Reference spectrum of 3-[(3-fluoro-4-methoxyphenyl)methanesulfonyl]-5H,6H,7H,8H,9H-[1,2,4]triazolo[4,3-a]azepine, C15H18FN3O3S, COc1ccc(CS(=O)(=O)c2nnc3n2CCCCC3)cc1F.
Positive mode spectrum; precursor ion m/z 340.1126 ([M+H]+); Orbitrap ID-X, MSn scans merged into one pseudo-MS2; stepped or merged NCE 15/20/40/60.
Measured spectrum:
data = [(340.1122,6),(276.1505,100),(261.1269,7),(245.1322,46),(244.1243,15),(203.0853,18),(190.0775,29),(189.0697,7),(168.1132,6),(150.1026,56),(139.0553,43),(135.0479,8),(134.0401,5),(105.0334,8),(96.0556,5),(96.0369,11),(95.0489,7),(77.0385,8),(55.0542,6),(51.0229,10)]
